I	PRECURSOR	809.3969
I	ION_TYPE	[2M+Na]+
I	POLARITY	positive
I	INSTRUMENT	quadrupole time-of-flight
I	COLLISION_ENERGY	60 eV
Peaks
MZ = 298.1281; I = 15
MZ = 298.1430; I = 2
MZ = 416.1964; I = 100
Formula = C23H27N3O3
Smiles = Cc1c(NC(=O)C(C)N2CCc3ccccc32)cccc1C(=O)N1CCOCC1
